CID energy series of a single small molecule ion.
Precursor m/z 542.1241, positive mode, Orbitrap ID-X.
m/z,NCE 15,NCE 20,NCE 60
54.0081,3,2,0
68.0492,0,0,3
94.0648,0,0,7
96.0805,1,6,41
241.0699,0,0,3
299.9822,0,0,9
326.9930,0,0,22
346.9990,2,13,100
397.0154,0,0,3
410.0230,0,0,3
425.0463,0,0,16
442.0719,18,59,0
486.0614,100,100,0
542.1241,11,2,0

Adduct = [M+H]+
Fragments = 442.0719 C22H19BrF2N3+; 425.0463 C22H16BrF2N2+; 346.9990 C16H10BrF2N2+; 326.9930 C16H9BrFN2+; 96.0805 C6H10N+
Formula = C27H26BrF2N3O2
Smiles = c1(Br)ccc2c(c1)C(F)(F)c1cc(-c3cnc(C4CC5(CC5)CN4C(=O)OC(C)(C)C)[nH]3)ccc1-2
